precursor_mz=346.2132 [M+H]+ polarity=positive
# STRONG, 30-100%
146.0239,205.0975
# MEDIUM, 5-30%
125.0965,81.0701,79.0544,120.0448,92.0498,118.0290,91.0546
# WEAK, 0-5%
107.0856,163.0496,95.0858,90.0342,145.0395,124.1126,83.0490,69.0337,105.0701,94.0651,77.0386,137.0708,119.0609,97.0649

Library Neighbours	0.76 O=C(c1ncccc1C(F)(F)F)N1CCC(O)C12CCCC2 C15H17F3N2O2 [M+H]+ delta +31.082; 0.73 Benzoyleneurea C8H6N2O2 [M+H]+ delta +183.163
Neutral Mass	345.2052
Formula	C19H27N3O3
Fragments	205.0975 C11H13N2O2+, 146.0239 C8H4NO2+, 125.0965 C8H13O+, 120.0448 C7H6NO+, 118.0290 C7H4NO+, 92.0498 C6H6N+, 81.0701 C6H9+, 79.0544 C6H7+
Smiles	CC(C)NC(=O)Nc1cccc(C(=O)NC2(C)CCOC2C2CC2)c1
Instrument	Bruker timsTOF Pro 2
Collision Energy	40 eV
Ccs	192.1
